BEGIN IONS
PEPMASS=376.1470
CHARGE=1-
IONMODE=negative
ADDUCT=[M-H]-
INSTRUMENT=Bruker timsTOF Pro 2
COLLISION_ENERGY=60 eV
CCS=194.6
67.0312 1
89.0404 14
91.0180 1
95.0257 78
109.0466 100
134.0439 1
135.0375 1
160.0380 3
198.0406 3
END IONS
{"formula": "C22H20FN3O2", "smiles": "O=C(NC1(Cc2cccc(F)c2)CCC1)c1cccc(Oc2cnccn2)c1"}
